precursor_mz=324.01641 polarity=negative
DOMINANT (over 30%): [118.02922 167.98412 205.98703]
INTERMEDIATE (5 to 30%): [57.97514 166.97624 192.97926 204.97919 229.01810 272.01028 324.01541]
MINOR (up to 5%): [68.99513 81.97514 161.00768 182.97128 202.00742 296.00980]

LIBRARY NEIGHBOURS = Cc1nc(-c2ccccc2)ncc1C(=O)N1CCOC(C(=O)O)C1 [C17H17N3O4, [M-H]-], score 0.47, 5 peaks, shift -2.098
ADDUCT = [M-H]-
CANDIDATE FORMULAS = C11H17Cl2N3S2 (-1.3 ppm), C17H11NO2S2 (+1.7 ppm), C12H6F3N5OS (-2.6 ppm); 47 CHNOPSFCl formulas within 5 ppm
FORMULA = C12H6F3N5OS
SMILES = c1cccc2onc(Cc3nn4c(C(F)(F)F)nnc4s3)c12
INSTRUMENT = Orbitrap ID-X
COLLISION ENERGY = NCE 15
